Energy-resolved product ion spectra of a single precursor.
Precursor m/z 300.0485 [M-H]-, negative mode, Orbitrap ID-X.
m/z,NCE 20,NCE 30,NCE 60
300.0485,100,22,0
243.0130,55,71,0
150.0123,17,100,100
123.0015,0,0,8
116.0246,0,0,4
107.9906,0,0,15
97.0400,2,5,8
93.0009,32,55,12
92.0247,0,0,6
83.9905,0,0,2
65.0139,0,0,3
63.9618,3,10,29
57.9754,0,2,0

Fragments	243.0130 C8H9N3O2S2-, 107.9906 C5H2NS-, 93.0009 C2H5O2S-, 63.9618 O2S-
Formula	C11H15N3O3S2
Name	N-[5-(5-ETHYL-1,3,4-OXADIAZOL-2-YL)-2-METHYLTHIOPHEN-3-YL]ETHANE-1-SULFONAMIDE
Smiles	CCc1nnc(-c2cc(NS(=O)(=O)CC)c(C)s2)o1
